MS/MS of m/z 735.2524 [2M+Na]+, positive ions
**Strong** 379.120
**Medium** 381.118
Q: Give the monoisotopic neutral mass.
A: 356.1307
Q: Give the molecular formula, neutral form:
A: C18H20N4O2S
Q: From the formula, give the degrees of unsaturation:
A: 11
Q: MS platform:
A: Bruker timsTOF Pro 2
Q: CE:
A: 40 eV
Q: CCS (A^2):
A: 278.9
